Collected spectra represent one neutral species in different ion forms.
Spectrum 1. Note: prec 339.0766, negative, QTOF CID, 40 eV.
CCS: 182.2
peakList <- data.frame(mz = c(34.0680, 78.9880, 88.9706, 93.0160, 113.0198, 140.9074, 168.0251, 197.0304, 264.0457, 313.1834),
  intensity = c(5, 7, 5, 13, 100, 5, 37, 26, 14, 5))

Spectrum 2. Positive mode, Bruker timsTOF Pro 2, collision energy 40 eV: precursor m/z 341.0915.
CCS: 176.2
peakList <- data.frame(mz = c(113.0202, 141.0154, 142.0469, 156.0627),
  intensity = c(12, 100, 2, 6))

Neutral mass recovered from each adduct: 340.0839 from 339.0766 as [M-H]-; 340.0842 from 341.0915 as [M+H]+.
Which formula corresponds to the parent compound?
C16H12F4N2O2
Formula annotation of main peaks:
from the [M+H]+ precursor, 113.0202 C6H3F2+
Connectivity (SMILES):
CNC(=O)C(NC(=O)c1cc(F)cc(F)c1)c1ccc(F)c(F)c1
